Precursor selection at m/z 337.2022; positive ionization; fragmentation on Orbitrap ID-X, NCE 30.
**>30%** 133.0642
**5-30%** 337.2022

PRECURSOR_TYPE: [M+H]+. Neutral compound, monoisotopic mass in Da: 336.1950. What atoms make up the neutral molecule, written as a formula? C20H24N4O. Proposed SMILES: Cc1ccc(C(=O)N2CCN(c3ccc(C4CC4)nn3)CC2)c(C)c1.
